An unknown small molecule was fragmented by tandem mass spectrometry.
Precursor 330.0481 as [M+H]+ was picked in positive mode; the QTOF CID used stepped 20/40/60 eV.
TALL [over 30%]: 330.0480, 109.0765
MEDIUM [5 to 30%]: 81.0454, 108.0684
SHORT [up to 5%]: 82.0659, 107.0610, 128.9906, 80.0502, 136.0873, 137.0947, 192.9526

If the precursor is [M+H]+, then M = 330.0481 - 1.0073 = 329.0408 Da.
Accurate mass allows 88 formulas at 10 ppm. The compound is C13H13ClFN3O2S (+2.2 ppm, 8 rings plus double bonds).
Fragment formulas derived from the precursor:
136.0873 C7H10N3+, loss of C6H4ClFO2S
128.9906 C6H3ClF+, loss of C7H11N3O2S
109.0765 C6H9N2+, loss of C7H5ClFNO2S
108.0684 C6H8N2+, loss of C7H6ClFNO2S
Fragment-to-structure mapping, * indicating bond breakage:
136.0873 *N1Cc2c[nH]nc2C(C)C1
128.9906 *c1cc(F)ccc1Cl
We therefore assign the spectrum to CC1CN(S(=O)(=O)c2cc(F)ccc2Cl)Cc2c[nH]nc21, a compound of formula C13H13ClFN3O2S.
